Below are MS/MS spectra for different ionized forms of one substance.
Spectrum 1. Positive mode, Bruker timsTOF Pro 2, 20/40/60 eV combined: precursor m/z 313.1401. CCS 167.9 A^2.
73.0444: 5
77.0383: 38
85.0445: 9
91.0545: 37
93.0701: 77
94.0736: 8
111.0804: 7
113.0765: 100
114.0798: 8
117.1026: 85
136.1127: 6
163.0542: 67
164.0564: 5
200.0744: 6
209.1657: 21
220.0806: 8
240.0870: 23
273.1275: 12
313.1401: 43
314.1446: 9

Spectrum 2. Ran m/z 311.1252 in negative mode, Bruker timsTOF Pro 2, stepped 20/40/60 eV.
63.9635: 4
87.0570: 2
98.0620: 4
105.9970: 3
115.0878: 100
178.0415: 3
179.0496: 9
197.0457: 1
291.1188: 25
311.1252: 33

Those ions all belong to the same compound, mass 312.1328 from 313.1401 as [M+H]+; 312.1325 from 311.1252 as [M-H]-.
Molecular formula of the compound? C12H22F2N2O3S
Assign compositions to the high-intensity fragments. from the [M-H]- precursor, 291.1188 C12H20FN2O3S-; 179.0496 C5H11N2O3S-; 115.0878 C5H11N2O-; 98.0620 C5H8NO-; 63.9635 O2S-
Give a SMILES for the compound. CCNC(=O)C(C)NS(=O)(=O)CC1CCCCC1(F)F
Annotated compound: 2-[(2,2-difluorocyclohexyl)methanesulfonamido]-N-ethylpropanamide
